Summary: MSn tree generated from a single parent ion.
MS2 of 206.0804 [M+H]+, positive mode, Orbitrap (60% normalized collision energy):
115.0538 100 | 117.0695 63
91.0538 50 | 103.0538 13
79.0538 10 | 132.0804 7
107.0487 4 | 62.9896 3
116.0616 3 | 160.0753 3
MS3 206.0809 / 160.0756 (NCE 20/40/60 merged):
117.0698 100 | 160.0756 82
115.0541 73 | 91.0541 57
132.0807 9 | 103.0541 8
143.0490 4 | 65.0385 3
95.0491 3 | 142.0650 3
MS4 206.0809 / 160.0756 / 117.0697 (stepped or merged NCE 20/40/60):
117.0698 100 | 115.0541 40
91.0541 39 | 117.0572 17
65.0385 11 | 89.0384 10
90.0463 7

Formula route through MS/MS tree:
C11H12NO3+, minus CH2O2 gives C10H10NO+, minus CHNO gives C9H9+
formula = C11H11NO3
smiles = O=C(O)C1(c2ccccc2)CNC(=O)C1
